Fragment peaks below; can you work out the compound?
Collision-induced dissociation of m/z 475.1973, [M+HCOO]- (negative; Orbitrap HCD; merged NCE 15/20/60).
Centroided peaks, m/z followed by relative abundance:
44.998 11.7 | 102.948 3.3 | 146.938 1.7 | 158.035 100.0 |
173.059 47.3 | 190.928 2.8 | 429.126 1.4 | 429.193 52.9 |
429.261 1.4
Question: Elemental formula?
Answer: C25H26N4O3
Question: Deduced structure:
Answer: CC(=O)Nc1ccc(-c2noc(C3CCN(C(=O)C4(c5ccccc5)CC4)CC3)n2)cc1
Question: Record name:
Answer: N-(4-{5-[1-(1-PHENYLCYCLOPROPANECARBONYL)PIPERIDIN-4-YL]-1,2,4-OXADIAZOL-3-YL}PHENYL)ACETAMIDE
